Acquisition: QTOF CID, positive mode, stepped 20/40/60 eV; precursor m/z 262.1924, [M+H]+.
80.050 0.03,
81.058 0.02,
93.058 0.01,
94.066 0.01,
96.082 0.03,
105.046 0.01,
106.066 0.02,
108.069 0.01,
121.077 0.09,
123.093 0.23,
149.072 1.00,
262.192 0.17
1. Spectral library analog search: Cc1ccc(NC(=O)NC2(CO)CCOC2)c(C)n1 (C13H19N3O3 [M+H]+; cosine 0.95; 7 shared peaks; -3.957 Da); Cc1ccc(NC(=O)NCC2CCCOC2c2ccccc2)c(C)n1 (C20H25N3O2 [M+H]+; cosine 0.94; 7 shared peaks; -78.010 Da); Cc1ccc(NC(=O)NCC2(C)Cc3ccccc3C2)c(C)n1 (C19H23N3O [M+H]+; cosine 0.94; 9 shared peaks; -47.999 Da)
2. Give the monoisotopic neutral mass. 261.1841
3. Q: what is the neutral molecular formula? C15H23N3O
4. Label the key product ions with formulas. 149.072 C8H9N2O+, 123.093 C7H11N2+, 121.077 C7H9N2+, 96.082 C6H10N+
5. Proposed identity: 3-(2-cyclobutylpropan-2-yl)-1-(2,6-dimethylpyridin-3-yl)urea
6. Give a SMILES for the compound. c1(C)nc(C)ccc1NC(=O)NC(C)(C)C1CCC1
